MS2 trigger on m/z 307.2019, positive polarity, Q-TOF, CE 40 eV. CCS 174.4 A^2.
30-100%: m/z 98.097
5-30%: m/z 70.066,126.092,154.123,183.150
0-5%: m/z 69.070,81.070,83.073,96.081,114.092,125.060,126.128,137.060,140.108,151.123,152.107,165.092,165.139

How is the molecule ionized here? [M+H]+. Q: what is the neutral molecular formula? C17H26N2O3. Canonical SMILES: c1(OC(C)CNC(=O)C2(C)CCCNC2)cccc(OC)c1.
